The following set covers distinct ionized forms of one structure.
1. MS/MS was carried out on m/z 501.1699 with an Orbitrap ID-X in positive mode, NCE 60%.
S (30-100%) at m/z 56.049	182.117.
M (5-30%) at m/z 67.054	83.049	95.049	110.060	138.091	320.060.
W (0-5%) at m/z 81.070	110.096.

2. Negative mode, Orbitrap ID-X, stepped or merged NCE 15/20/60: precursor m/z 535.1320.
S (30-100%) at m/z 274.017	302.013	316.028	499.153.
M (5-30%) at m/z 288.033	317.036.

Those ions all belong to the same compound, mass 500.1626 from 501.1699 as [M+H]+, 500.1626 from 535.1320 as [M+Cl]-.
MolecularFormula:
C25H26ClFN4O4
Main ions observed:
from the [M+H]+ precursor, 182.117 C10H16NO2+, 138.091 C8H12NO+, 95.049 C6H7O+, 67.054 C5H7+, 56.049 C3H6N+
To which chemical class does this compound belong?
Diazanaphthalenes / Benzodiazines
Assigned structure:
COc1cc2ncnc(Nc3ccc(F)c(Cl)c3)c2cc1OCCN1CC2(CC2)C2(C1)OCCO2
Which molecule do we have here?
Simotinib
